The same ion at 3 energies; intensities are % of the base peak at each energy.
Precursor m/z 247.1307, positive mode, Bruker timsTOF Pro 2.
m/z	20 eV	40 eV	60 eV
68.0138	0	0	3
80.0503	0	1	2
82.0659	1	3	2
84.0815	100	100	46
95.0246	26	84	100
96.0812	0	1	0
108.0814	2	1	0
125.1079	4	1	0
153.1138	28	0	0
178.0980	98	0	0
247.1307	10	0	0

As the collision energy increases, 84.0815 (C5H10N+) gives way to 95.0246 (C4H3N2O+) as the dominant ion.
adduct	[M+H]+
formula	C11H14N6O
smiles	O=C(c1cn[nH]c1)N1CCCC(n2ccnn2)C1
